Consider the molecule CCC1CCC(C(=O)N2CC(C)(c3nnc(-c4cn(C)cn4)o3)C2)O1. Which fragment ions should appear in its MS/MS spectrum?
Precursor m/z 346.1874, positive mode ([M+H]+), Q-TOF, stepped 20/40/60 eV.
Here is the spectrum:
81.0705: 9.9 "C6H9+", 108.0561: 6.7 "C5H6N3+", 109.0400: 2.7 "C5H5N2O+", 148.0879: 4.4 "C8H10N3+", 163.0986: 7.5 "C8H11N4+", 191.0935: 100.0 "C9H11N4O+", 220.1196: 49.7 "C10H14N5O+", 346.1873: 40.5 "C17H24N5O3+"
CCS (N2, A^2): 179.5
